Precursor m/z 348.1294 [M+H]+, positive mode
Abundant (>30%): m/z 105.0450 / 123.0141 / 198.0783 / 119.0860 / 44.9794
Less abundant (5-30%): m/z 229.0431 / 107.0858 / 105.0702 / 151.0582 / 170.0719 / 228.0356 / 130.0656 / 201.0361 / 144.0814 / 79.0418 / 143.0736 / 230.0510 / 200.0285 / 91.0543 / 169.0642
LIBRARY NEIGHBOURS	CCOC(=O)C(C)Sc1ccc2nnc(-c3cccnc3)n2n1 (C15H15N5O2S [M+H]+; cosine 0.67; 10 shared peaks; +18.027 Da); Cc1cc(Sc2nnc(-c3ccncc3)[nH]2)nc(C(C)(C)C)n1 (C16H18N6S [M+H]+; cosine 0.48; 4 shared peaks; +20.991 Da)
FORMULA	C19H17N5S
FRAGMENTS	198.0783 C10H8N5+, 119.0860 C9H11+, 44.9794 CHS+
SMILES	Cc1ccc(C)c(CSc2ccc3nnc(-c4cccnc4)n3n2)c1
INSTRUMENT	Orbitrap ID-X
COLLISION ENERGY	NCE 60%
